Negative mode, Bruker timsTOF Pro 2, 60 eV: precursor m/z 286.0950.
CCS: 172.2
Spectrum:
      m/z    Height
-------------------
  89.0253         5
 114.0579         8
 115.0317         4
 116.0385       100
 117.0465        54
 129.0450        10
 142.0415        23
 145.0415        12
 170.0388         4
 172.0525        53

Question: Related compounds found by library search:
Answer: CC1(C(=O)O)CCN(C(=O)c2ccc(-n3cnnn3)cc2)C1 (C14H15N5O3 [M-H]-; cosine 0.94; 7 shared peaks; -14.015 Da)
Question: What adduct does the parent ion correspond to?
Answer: [M-H]-
Question: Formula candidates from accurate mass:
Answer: C13H13N5O3 (+1.5 ppm), C9H17F3N3O2P (+4.3 ppm), C8H19FN3O5P (-8.2 ppm); 28 CHNOPSFCl formulas within 10 ppm
Question: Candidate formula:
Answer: C13H13N5O3
Question: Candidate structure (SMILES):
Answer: O=C(O)C1CCN(C(=O)c2ccc(-n3cnnn3)cc2)C1
